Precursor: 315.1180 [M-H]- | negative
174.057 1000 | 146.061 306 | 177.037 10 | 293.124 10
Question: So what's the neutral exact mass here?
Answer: 316.1245
Question: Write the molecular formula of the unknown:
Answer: C17H20N2O2S
Question: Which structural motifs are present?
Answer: amide, alcohol, benzene ring, thiazole
Question: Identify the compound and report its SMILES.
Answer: c1ccc2c(c1)CC(O)C2NC(=O)c1scnc1C(C)(C)C
Question: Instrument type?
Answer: Bruker timsTOF Pro 2
Question: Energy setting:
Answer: 20 eV
Question: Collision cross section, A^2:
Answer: 193.4
